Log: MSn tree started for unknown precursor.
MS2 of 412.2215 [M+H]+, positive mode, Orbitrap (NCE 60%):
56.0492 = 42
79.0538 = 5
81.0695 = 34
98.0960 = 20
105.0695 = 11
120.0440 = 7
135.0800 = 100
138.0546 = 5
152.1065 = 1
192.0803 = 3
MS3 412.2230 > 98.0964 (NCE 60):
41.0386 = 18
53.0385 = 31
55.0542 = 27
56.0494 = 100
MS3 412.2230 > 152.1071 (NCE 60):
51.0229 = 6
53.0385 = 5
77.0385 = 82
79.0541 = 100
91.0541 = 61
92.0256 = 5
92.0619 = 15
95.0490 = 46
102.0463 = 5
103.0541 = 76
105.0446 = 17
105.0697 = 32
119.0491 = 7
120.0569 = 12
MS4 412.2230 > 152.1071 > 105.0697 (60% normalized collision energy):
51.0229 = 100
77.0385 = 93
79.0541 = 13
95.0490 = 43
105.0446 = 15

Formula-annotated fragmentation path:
C23H30N3O4+ -(C17H18N2O4)-> C6H12N+
C23H30N3O4+ -(C14H16N2O3)-> C9H14NO+ -(CH5NO)-> C8H9+
1. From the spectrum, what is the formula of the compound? C23H29N3O4
2. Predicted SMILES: COc1ccc(CCNC(=O)NC2CCCC(OC(=O)Nc3ccccc3)C2)cc1
